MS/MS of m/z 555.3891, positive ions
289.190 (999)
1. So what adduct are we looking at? [2M+Na]+
2. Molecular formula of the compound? C15H26N2O2
3. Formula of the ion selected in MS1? C30H52N4NaO4+
4. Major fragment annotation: 289.190 C15H26N2NaO2+
5. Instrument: Bruker timsTOF Pro 2
6. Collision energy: 60 eV
7. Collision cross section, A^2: 245.6
